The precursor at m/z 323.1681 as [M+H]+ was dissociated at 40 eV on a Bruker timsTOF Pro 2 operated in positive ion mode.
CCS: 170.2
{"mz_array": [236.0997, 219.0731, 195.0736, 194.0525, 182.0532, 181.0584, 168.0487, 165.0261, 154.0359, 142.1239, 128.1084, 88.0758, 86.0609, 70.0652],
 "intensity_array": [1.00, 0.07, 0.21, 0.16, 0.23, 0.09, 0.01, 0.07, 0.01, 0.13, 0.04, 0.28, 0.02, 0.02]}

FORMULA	C16H20F2N4O
GROUPS	tertiary amine; benzene ring; morpholine; aryl fluoride
SMILES	C(Nc1cnc2cc(F)c(F)cc2n1)C(C)(C)N1CCOCC1
